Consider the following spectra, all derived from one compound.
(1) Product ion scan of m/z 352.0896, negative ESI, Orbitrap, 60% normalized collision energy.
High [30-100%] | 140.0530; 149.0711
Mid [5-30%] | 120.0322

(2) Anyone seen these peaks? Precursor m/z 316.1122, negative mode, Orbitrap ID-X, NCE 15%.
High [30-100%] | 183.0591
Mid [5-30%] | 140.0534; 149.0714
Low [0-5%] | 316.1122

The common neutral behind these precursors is 317.1202 from 352.0896 as [M+Cl]-, 317.1195 from 316.1122 as [M-H]-.
Q: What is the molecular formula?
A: C16H19N3O2S
Q: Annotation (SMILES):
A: N(C(=O)Nc1sc(C)c(CC)c1C(N)=O)c1ccc(C)cc1
Q: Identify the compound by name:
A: 4-ethyl-5-methyl-2-[(4-toluidinocarbonyl)amino]thiophene-3-carboxamide
